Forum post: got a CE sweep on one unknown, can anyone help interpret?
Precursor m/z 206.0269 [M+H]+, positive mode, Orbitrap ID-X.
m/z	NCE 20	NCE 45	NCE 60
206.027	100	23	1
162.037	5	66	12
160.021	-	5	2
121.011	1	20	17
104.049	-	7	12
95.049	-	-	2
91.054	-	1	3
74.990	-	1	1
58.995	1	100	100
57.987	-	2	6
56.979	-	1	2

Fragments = 162.037 C9H8NS+
Formula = C10H7NO2S
Smiles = O=C(O)c1cnc(-c2ccccc2)s1
